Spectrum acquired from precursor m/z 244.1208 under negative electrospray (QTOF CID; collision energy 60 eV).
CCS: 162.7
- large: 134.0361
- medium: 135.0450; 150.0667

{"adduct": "[M-H]-", "candidate_formulas": "C12H15N5O (+1.7 ppm), C9H16FN5O2 (-3.0 ppm), C10H20N3O2P (-5.0 ppm), C11H20ClN3O (-5.8 ppm), C6H17F2N5O3 (-7.6 ppm); 8 CHNOPSFCl formulas within 10 ppm", "formula": "C12H15N5O", "fragments": "150.0667 C7H8N3O-, 135.0450 C6H5N3O-, 134.0361 C6H4N3O-", "groups": "amide; pyrazole", "smiles": "n1cc(C)ncc1C(=O)Nc1cc(C(C)C)n[nH]1"}
